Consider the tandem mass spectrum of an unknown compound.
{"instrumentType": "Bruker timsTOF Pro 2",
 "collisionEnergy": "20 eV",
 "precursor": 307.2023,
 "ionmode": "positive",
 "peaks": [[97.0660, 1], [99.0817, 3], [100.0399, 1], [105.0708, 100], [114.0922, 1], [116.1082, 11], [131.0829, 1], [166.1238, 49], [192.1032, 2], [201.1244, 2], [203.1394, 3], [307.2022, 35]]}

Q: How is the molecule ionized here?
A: [M+H]+
Q: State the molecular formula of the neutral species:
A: C17H26N2O3
Q: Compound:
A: 1-(2-hydroxyethyl)-1-[(4-methylphenyl)methyl]-3-[1-(oxolan-3-yl)ethyl]urea
Q: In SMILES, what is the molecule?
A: Cc1ccc(CN(CCO)C(=O)NC(C)C2CCOC2)cc1
